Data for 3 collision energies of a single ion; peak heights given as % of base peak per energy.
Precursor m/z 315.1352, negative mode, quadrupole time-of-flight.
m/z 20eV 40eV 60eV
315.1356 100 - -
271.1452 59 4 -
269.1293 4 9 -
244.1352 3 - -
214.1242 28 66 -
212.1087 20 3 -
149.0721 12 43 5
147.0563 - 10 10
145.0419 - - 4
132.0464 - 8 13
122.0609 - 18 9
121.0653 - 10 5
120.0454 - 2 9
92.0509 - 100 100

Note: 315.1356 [C17H19N2O4-] is the top peak at low CE, replaced by 92.0509 [C6H6N-] once the energy is high.
Fragmented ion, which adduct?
[M-H]-
Give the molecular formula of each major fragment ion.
271.1452 C16H19N2O2-; 214.1242 C14H16NO-; 212.1087 C14H14NO-; 149.0721 C8H9N2O-; 147.0563 C8H7N2O-; 132.0464 C8H6NO-; 122.0609 C7H8NO-; 121.0653 C8H9O-
Based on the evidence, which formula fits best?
C17H20N2O4
Proposed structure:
O=C(O)CNC(=O)c1ccc(NC(=O)CC2=CCCCC2)cc1
